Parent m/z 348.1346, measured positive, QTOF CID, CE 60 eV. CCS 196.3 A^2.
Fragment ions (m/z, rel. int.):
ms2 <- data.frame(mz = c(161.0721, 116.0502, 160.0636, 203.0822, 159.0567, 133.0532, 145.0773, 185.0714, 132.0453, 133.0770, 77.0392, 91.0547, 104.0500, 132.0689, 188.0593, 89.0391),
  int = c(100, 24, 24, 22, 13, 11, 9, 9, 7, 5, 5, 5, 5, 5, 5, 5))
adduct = [M+H]+
neutral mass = 347.1270
formula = C20H17N3O3
precursor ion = C20H18N3O3+
fragments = 161.0721 C9H9N2O+, 160.0636 C9H8N2O+, 116.0502 C8H6N+
groups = amide, lactam, benzene ring
smiles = CN1C(=O)CCc2cc(NC(=O)c3cc(-c4ccccc4)no3)ccc21
